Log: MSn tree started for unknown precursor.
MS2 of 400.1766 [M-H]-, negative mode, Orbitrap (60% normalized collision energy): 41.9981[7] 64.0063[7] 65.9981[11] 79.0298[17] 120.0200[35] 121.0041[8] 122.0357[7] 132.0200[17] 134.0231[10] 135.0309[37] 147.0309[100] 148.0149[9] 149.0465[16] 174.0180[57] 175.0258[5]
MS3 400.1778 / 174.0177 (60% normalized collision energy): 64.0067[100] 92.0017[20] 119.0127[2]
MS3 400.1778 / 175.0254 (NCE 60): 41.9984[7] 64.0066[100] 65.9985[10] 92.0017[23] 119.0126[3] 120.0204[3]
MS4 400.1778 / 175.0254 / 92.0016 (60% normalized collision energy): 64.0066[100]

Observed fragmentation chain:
C23H22N5O2-, minus C16H20N gives C7H2N4O2-
C23H22N5O2-, minus C16H19N gives C7H3N4O2-
Question: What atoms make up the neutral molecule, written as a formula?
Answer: C23H23N5O2
Question: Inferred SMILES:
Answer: O=C(Cn1ncc2c(=O)[nH]cnc21)NC(CCCc1ccccc1)c1ccccc1
